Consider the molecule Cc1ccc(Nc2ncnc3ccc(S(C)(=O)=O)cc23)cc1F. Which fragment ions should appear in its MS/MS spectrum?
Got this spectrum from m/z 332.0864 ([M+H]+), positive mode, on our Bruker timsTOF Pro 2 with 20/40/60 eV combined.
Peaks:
**strong [> 30 %]** 252.0941 [C15H11FN3+], 253.1016 [C15H12FN3+], 332.0873 [C16H15FN3O2S+]
**medium [5–30 %]** 237.0716
**weak [≤ 5 %]** 144.0569, 225.0832, 226.0896, 232.0876, 251.0861
CCS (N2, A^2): 171.7
